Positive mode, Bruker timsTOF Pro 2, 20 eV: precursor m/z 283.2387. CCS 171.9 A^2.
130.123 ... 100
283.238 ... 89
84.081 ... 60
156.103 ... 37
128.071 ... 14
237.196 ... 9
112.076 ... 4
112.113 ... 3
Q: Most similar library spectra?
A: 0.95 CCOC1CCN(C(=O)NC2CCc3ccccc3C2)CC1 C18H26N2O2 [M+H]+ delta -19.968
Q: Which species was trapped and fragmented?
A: [M+H]+
Q: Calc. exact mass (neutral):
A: 282.2307
Q: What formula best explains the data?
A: C16H30N2O2
Q: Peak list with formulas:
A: 237.196 C14H25N2O+, 156.103 C8H14NO2+, 130.123 C7H16NO+, 128.071 C6H10NO2+, 112.076 C6H10NO+, 84.081 C5H10N+
Q: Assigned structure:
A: CCOC1CCCN(C(=O)NCC2CCCC(C)C2)C1
